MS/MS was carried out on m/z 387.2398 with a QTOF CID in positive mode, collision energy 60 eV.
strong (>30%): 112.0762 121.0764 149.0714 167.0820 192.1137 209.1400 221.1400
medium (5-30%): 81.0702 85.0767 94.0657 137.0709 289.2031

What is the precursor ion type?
[M+H]+
What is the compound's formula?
C21H30N4O3
Molecular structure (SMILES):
C1CN(C(=O)C2CCc3cncn3C2)CCN(C(=O)C2CC2)C12CCOCC2
